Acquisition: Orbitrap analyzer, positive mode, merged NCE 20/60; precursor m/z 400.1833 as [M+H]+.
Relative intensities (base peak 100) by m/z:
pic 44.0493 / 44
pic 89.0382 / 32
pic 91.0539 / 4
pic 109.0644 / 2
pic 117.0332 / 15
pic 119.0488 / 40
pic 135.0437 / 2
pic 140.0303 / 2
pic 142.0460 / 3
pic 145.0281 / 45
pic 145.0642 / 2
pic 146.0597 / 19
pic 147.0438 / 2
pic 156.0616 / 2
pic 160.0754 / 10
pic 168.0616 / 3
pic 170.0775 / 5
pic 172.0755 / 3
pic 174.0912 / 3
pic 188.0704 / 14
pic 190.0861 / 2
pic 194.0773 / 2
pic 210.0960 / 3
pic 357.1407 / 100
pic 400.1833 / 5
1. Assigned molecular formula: C22H23F2N3O2
2. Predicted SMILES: Fc1cc(N2CCCN(C(=O)C3CN(C)C(=O)c4ccccc43)CC2)ccc1F
